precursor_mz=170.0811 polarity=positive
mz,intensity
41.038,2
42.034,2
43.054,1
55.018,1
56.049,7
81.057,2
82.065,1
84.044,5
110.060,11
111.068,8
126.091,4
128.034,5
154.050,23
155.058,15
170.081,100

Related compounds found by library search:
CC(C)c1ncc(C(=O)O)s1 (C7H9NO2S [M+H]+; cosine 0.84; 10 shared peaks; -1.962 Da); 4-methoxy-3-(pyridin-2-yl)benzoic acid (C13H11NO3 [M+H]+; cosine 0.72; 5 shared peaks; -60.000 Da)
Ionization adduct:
[M+H]+
Elemental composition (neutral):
C8H11NO3
Which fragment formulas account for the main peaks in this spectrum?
155.058 C7H9NO3+, 154.050 C7H8NO3+, 110.060 C6H8NO+
What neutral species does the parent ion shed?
CH3 (a methyl radical) to 155.058
Identity:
4-methyl-2-(propan-2-yl)-1,3-oxazole-5-carboxylic acid
Canonical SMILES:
Cc1nc(C(C)C)oc1C(=O)O
Instrument:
Orbitrap ID-X
Energy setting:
stepped or merged NCE 20/45/60
